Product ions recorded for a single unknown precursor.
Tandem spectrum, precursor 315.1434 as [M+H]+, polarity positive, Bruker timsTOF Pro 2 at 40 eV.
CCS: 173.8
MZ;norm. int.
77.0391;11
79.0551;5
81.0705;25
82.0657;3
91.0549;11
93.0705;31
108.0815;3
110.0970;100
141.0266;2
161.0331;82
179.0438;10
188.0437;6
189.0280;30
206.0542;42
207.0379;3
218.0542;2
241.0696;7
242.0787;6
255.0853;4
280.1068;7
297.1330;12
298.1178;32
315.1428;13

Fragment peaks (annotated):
298.1178 C14H15F3N3O+, 206.0542 C7H7F3N3O+, 189.0280 C7H4F3N2O+, 161.0331 C6H4F3N2+, 110.0970 C7H12N+
From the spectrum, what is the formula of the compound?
C14H17F3N4O
Molecular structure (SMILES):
Cc1cc(C(F)(F)F)nc(C(=O)NC23CCCC2CNC3)n1
